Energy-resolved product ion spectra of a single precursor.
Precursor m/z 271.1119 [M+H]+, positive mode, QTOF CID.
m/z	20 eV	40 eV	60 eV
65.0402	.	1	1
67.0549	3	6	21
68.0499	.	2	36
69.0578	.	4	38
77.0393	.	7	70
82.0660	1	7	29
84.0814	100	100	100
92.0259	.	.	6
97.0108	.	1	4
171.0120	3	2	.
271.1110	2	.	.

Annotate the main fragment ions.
84.0814 C5H10N+, 82.0660 C5H8N+, 77.0393 C6H5+, 69.0578 C4H7N+, 68.0499 C4H6N+, 67.0549 C5H7+
Composition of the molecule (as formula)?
C12H18N2O3S
Give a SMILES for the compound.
COc1ccccc1S(=O)(=O)NC(CN)C1CC1
